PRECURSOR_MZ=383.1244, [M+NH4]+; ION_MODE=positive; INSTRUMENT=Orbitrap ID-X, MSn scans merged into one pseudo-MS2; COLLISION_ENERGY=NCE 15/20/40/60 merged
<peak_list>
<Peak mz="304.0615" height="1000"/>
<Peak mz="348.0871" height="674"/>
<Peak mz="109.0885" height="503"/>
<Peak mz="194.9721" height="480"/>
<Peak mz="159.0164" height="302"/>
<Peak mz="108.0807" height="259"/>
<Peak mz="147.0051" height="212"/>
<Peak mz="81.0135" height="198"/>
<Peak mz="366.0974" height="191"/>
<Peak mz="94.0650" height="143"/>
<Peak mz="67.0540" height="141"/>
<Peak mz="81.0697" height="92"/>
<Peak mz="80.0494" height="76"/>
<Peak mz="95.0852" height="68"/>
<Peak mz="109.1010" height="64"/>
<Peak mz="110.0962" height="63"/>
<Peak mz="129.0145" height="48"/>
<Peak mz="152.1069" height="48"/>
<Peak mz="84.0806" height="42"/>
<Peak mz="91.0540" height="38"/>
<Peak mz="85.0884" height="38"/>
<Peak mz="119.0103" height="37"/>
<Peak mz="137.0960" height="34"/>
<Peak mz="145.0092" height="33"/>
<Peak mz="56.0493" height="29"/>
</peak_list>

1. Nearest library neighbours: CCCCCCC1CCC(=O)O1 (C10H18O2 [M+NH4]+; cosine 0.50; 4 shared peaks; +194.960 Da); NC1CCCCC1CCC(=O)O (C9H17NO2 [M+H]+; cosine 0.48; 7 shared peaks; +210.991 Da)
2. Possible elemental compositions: C15H18F3NO4S (-0.8 ppm), C11H17FN5O6P (+1.4 ppm), C11H25FNO5PS2 (+2.7 ppm), C9H22F2N5O2PS2 (-4.1 ppm), C13H24Cl2F2NO2P (+4.4 ppm); 59 CHNOPSFCl formulas within 5 ppm
3. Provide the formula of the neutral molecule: C15H18F3NO4S
4. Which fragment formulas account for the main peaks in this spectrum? 348.0871 C15H17F3NO3S+, 304.0615 C13H13F3NO2S+, 109.0885 C7H11N+
5. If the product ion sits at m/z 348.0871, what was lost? H5NO
6. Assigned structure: CC(CC(=O)O)C1CCCN(S(=O)(=O)c2ccc(F)c(F)c2F)C1
